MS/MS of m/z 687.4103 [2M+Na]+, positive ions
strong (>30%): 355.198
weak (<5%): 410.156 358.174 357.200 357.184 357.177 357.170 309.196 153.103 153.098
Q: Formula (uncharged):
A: C19H28N2O3
Q: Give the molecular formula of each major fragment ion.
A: 355.198 C19H28N2NaO3+
Q: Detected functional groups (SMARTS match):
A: alcohol; urea; benzene ring; morpholine
Q: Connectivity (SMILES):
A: O=C(NC(Cc1ccccc1)C1CCCC1)N1CCOC(CO)C1
Q: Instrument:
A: Bruker timsTOF Pro 2
Q: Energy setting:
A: stepped 20/40/60 eV
Q: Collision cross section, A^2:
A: 256.5
